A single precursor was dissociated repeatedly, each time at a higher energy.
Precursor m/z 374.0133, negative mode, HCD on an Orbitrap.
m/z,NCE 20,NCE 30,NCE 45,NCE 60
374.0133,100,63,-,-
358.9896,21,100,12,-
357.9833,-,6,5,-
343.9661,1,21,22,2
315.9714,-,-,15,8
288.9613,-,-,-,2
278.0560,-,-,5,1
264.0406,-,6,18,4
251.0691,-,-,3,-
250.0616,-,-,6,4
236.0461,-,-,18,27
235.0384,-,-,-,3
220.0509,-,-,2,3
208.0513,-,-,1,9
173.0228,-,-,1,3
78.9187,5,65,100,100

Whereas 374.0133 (C16H13BrN3O3-) is the most intense fragment under gentle conditions, 78.9187 (Br-) prevails under harsh ones.
Q: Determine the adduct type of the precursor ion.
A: [M-H]-
Q: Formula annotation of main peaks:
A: 358.9896 C15H10BrN3O3-; 343.9661 C14H7BrN3O3-; 315.9714 C13H7BrN3O2-; 78.9187 Br-
Q: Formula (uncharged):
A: C16H14BrN3O3
Q: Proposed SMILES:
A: Brc1cc(Nc2ncnc3cc(OC)c(OC)cc23)ccc1O
Q: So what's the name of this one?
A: WHI-P154
